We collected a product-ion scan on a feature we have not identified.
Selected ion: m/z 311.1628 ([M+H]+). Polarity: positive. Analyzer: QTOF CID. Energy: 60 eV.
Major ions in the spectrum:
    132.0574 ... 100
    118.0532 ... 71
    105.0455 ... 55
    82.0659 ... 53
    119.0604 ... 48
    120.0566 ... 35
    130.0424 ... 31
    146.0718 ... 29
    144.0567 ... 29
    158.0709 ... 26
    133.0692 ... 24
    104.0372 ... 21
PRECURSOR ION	C16H19N6O+
FRAGMENTS	146.0718 C8H8N3+; 132.0574 C7H6N3+; 130.0424 C7H4N3+; 120.0566 C6H6N3+; 119.0604 C7H7N2+; 118.0532 C7H6N2+; 105.0455 C6H5N2+; 82.0659 C5H8N+
FORMULA	C16H18N6O
RDBE	11
SMILES	CN1CCN(c2ccncc2C#N)CC1c1nc(C2CC2)no1
